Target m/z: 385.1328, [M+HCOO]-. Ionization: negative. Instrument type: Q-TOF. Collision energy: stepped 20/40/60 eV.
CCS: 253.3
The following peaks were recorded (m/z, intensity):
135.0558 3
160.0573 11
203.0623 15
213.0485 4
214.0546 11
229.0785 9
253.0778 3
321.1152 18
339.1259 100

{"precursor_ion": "C19H18FN4O4-", "fragments": "339.1259 C18H16FN4O2-, 321.1152 C18H14FN4O-, 229.0785 C13H10FN2O-, 203.0623 C11H8FN2O-, 160.0573 C10H7FN-", "neutral_losses": "CH2O2 (formic acid from the adduct) to 339.1259", "formula": "C18H17FN4O2", "rdbe": "12", "groups": "amide; alcohol; benzene ring; pyridine; pyrazole; aryl fluoride", "smiles": "Cc1nc2cc(F)ccc2cc1C(=O)NC1CC(O)C1n1cccn1"}
